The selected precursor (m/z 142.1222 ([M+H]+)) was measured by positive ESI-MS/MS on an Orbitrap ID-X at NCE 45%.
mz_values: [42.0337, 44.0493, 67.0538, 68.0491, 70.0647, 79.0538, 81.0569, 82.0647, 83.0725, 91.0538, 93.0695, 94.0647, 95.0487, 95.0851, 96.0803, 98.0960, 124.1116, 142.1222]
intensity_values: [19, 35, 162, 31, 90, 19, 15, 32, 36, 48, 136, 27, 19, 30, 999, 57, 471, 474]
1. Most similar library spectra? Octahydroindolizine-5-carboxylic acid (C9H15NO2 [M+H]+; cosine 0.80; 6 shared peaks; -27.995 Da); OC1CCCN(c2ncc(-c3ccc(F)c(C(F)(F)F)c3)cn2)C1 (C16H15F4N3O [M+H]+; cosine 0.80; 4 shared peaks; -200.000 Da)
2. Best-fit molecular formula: C8H15NO
3. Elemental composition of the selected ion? C8H16NO+
4. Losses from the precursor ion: H2O (water) to 124.1116
5. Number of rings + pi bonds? 2
6. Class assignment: Alkaloids and derivatives / Tropane alkaloids
7. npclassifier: Alkaloids; Ornithine alkaloids
8. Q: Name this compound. Tropine
9. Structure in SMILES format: CN1C2CCC1CC(O)C2
10. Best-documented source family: Solanaceae
